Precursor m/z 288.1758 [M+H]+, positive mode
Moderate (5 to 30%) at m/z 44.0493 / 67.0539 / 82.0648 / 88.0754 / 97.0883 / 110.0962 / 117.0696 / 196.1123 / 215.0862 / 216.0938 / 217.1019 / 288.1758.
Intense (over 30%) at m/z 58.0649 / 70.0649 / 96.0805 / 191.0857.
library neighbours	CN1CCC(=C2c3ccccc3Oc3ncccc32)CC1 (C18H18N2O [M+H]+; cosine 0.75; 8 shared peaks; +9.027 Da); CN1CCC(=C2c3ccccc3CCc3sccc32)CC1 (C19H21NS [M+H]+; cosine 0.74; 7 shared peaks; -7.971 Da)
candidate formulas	C18H22FNO (-0.1 ppm), C10H24ClF2N5 (-1.1 ppm), C8H20F3N7O (+1.3 ppm), C21H21N (+3.9 ppm), C15H23F2NO2 (-4.0 ppm); 6 CHNOPSFCl formulas within 5 ppm
formula	C21H21N
class	Dibenzocycloheptenes
groups	tertiary amine; benzene ring
name	Cyproheptadine
smiles	CN1CCC(=C2c3ccccc3C=Cc3ccccc32)CC1
instrument	Orbitrap ID-X
collision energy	45% (normalized)
